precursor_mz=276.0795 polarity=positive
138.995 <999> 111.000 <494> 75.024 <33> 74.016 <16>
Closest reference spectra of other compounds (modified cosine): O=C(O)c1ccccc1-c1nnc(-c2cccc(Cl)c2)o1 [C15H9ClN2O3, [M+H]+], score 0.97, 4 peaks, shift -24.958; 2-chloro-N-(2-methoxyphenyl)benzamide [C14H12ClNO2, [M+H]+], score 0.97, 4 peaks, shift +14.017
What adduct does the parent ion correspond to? [M+H]+
Neutral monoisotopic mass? 275.0713
Formula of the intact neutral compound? C15H14ClNO2
Assign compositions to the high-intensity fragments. 138.995 C7H4ClO+, 111.000 C6H4Cl+, 75.024 C6H3+
Double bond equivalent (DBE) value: 9
Candidate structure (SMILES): CCOc1ccccc1NC(=O)c1ccccc1Cl
MS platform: Bruker timsTOF Pro 2
Which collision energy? 40 eV
